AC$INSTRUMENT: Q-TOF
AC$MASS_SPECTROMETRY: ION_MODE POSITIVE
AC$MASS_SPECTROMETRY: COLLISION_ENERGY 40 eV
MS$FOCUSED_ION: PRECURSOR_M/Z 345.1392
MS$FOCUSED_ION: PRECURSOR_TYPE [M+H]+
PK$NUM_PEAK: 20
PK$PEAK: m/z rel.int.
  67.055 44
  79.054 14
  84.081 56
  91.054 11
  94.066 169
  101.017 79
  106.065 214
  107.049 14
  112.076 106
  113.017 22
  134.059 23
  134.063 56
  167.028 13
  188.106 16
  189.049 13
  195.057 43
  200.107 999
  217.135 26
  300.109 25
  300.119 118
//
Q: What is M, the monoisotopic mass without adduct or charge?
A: 344.1307
Q: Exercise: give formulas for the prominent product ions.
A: 300.119 C16H18N3OS+, 200.107 C13H14NO+, 112.076 C6H10NO+, 106.065 C7H8N+, 101.017 C3H5N2S+, 94.066 C6H8N+, 84.081 C5H10N+, 67.055 C5H7+
Q: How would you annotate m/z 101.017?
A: C3H5N2S+
Q: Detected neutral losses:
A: CH3NO (formamide (or NH3 + CO)) to 300.119
Q: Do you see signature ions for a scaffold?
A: 84.081 = tetrahydropyridinium (piperidine type)
Q: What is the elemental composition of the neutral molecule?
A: C17H20N4O2S
Q: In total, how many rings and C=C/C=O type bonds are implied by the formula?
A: 10
Q: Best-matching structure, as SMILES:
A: NC(=O)C(c1ccccc1)N1CCCC(C(=O)Nc2nccs2)C1
